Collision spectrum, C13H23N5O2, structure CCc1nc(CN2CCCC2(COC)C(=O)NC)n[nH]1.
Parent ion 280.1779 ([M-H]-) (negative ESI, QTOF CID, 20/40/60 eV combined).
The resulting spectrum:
strong (>30%): 171.1141 [C8H15N2O2-] 280.1784 [C13H22N5O2-]
medium (5-30%): 109.0647 [C7H9O-] 112.0772 [C6H10NO-] 248.1525 [C12H18N5O-]
weak (<5%): 121.0522 [C5H5N4-] 125.0839 [C5H9N4-] 191.1293 [C10H15N4-]
CCS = 168.5
